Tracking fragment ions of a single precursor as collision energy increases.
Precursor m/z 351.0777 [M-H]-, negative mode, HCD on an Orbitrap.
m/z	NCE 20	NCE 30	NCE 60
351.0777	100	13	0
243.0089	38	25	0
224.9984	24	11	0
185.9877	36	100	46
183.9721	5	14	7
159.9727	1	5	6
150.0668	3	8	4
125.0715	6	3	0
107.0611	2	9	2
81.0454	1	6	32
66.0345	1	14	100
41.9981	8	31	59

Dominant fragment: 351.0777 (C16H17Cl2N4O-) at low energy, 66.0345 (C4H4N-) at high energy.
Formula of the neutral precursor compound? C16H18Cl2N4O
Structure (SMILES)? Cc1cc(C(=O)N2CCCN(c3ccc(Cl)c(Cl)c3)CC2)n[nH]1
Which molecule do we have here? 1-(3,4-dichlorophenyl)-4-(3-methyl-1H-pyrazole-5-carbonyl)-1,4-diazepane
